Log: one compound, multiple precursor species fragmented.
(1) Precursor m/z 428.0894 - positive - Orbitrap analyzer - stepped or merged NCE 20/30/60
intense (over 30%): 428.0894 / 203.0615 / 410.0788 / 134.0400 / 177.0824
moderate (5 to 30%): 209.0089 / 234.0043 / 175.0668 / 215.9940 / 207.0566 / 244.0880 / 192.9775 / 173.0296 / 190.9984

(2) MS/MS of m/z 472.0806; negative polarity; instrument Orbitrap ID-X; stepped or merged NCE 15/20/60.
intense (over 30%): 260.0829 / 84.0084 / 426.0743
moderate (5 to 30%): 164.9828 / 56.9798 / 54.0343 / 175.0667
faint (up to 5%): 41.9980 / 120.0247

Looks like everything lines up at 427.0821 from 428.0894 as [M+H]+; 427.0824 from 472.0806 as [M+HCOO]- neutral.
- Determine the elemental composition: C21H18FN3O2S2
- For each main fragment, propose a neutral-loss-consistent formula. from the [M+HCOO]- precursor, 426.0743 C21H17FN3O2S2-; 84.0084 C3H2NO2-; 41.9980 CNO-
- Compound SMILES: Cn1nc(-c2ccc(F)cc2)cc1C(=O)NCC(O)c1ccc(-c2cccs2)s1
